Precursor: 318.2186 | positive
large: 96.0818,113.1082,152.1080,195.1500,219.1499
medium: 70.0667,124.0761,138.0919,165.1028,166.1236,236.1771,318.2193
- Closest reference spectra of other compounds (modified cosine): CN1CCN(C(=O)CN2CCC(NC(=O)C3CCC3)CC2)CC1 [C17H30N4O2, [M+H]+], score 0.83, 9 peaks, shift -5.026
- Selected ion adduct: [M+H]+
- What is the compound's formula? C18H27N3O2
- Main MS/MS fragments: 219.1499 C13H19N2O+, 195.1500 C11H19N2O+, 152.1080 C9H14NO+, 113.1082 C6H13N2+, 96.0818 C6H10N+
- Compound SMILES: O=C(NC1CCN(Cc2noc3c2CCCC3)CC1)C1CCC1
- Instrument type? Bruker timsTOF Pro 2
- Energy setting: 40 eV
- Collision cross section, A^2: 181.2
